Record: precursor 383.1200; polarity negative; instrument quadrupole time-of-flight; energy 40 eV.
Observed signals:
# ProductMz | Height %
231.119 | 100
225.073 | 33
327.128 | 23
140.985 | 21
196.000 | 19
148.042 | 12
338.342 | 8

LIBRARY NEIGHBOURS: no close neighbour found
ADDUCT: [M-H]-
CANDIDATE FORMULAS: C18H25ClN2O3S (-0.4 ppm), C21H21FN2O2S (-9.1 ppm), C12H23F2N6O2PS (-9.4 ppm); 132 CHNOPSFCl formulas within 10 ppm
FORMULA: C18H25ClN2O3S
FRAGMENTS: 327.128 C16H24ClN2OS-
SMILES: O=C(Cc1ccccc1Cl)N1CCCC(S(=O)(=O)NC2CCCC2)C1
